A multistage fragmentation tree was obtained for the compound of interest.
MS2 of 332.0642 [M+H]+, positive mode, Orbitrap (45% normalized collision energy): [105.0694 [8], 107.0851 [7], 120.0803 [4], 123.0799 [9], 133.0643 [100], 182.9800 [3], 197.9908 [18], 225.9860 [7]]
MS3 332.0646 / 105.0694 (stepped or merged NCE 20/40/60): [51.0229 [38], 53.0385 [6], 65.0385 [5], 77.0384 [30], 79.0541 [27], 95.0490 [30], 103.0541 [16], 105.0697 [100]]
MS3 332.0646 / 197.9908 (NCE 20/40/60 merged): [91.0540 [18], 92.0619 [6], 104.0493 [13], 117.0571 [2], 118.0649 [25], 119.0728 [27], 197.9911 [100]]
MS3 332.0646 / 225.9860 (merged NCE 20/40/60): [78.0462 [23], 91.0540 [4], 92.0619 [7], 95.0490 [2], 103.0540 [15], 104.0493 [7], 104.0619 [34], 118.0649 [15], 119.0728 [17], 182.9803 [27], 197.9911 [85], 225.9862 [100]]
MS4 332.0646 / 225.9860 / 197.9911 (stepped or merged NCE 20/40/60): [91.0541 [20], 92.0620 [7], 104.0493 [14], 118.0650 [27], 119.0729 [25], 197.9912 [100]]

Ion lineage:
C17H19BrNO+, minus C9H10BrNO gives C8H9+
C17H19BrNO+, minus C9H10O gives C8H9BrN+
C17H19BrNO+, minus C8H10 gives C9H9BrNO+, minus CO gives C8H9BrN+
FORMULA: C17H18BrNO
NAME: N-(4-bromo-2,6-dimethylphenyl)-3,5-dimethylbenzamide
SMILES: Cc1cc(C)cc(C(=O)Nc2c(C)cc(Br)cc2C)c1
